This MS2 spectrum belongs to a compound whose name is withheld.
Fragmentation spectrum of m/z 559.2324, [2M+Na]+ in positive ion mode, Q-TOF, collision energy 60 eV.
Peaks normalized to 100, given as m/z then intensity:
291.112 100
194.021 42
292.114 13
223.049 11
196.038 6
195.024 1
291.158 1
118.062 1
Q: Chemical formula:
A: C16H16N2O2
Q: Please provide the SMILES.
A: CC1=CCN(C(=O)c2cc3ccccc3[nH]c2=O)CC1
Q: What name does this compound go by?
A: 3-(4-methyl-1,2,3,6-tetrahydropyridine-1-carbonyl)-1,2-dihydroquinolin-2-one
